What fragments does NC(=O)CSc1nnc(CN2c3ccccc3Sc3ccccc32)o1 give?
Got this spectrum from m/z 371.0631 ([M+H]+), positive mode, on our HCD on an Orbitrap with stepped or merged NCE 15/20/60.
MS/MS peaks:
**+++ > 30 %** 199.0446
**++ 5–30 %** 371.0621, 294.0694, 212.0528, 198.0370, 180.0806, 167.0729
**+ ≤ 5 %** 238.0558
